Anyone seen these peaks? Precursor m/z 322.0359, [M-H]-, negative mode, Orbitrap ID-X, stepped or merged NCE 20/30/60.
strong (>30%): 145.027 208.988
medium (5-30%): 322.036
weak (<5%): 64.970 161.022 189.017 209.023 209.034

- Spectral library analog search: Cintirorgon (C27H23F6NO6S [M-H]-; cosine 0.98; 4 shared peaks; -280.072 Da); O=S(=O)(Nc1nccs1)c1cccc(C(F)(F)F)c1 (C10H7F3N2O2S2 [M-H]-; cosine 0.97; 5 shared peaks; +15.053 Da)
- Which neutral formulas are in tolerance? C10H14F5NOS2 (-1.6 ppm), C12H12F3NO4S (-2.3 ppm), C11H10N5O5P (+3.8 ppm); 41 CHNOPSFCl formulas within 5 ppm
- Determine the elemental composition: C12H12F3NO4S
- For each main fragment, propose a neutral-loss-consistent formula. 145.027 C7H4F3-
- Resolved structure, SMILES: c1(C(F)(F)F)cccc(S(=O)(=O)N2CCCC2C(=O)O)c1
- Known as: 1-[3-(trifluoromethyl)benzenesulfonyl]pyrrolidine-2-carboxylic acid
